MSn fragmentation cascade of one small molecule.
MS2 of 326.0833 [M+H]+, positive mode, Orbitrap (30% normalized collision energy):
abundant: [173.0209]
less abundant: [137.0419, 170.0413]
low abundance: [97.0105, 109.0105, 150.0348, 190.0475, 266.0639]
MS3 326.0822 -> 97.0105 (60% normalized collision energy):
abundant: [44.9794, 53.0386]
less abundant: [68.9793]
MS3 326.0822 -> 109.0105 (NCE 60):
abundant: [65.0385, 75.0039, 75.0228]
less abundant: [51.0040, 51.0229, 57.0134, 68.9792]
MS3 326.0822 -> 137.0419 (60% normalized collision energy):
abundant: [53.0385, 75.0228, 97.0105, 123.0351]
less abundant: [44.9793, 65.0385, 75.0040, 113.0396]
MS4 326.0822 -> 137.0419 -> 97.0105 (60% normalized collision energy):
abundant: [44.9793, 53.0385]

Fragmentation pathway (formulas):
C16H15F3NOS+ -(C11H10F3NO)-> C5H5S+
C16H15F3NOS+ -(C10H10F3NO)-> C6H5S+
C16H15F3NOS+ -(C8H6F3NO)-> C8H9S+ -(C3H4)-> C5H5S+
FORMULA	C16H14F3NOS
SMILES	O=C(NCC1(c2cccs2)CC1)c1ccccc1C(F)(F)F
